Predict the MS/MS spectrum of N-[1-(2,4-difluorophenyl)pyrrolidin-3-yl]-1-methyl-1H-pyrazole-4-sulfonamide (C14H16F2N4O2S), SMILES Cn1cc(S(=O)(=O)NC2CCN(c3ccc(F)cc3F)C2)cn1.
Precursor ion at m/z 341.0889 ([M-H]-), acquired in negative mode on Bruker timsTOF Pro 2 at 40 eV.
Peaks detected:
n|Ion m/z|Abundance|Ion
1|341.087|4|C14H15F2N4O2S-
2|200.050|2|C7H10N3O2S-
3|200.047|3|
4|177.081|5|
5|175.064|2|
6|160.019|24|
7|145.008|56|C4H5N2O2S-
8|142.047|5|C7H6F2N-
9|81.046|100|
10|77.966|24|NO2S-
11|65.014|3|C3HN2-
12|63.963|9|O2S-
